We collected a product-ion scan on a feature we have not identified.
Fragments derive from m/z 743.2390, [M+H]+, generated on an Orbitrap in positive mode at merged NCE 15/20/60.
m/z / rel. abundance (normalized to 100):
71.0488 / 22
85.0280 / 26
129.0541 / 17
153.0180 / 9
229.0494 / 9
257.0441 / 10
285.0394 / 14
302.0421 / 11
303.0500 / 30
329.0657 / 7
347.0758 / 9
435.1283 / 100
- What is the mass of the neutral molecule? 742.2320
- PRECURSOR_FORMULA: C33H43O19+
- formula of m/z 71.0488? C4H7O+
- Neutral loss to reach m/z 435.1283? C12H20O9
- Telltale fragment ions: 153.0180 = flavonoid A-ring RDA ion (1,3A+)
- what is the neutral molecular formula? C33H42O19
- Groups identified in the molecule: phenol; alcohol; glycoside; benzene ring
- Deduced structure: CC1OC(OCC2OC(Oc3c(-c4ccc(OCCO)c(OCCO)c4)oc4cc(OCCO)cc(O)c4c3=O)C(O)C(O)C2O)C(O)C(O)C1O
- Title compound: Troxerutin
